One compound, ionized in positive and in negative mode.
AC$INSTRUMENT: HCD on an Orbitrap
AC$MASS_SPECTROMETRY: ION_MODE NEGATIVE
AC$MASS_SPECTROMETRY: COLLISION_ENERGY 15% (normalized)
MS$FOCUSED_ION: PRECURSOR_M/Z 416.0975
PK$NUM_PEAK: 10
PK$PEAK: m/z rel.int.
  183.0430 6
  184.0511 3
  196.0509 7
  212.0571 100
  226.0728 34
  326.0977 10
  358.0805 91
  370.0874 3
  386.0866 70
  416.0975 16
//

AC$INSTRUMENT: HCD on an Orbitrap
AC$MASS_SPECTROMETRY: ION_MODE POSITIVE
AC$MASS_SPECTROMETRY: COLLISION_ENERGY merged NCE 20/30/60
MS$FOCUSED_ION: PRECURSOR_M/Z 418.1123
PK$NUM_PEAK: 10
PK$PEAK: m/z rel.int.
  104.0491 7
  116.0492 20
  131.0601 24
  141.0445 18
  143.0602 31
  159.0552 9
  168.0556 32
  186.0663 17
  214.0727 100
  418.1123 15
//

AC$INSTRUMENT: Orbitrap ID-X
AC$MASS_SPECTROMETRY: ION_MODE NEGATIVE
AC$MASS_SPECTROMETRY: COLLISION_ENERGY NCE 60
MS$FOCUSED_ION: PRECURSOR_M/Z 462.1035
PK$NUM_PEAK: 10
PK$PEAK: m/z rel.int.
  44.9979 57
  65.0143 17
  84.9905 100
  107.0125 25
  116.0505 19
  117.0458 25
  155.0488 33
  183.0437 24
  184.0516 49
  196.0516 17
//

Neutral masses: 417.1048 from 416.0975 as [M-H]-, 417.1050 from 418.1123 as [M+H]+, 417.1053 from 462.1035 as [M+HCOO]-.
formula: C19H14F3N5O3
fragments: from the [M+HCOO]- precursor, 84.9905 CF3O-
smiles: O=c1c2nnn(-c3ccccc3)c2ncn1CC(O)c1ccc(OC(F)(F)F)cc1
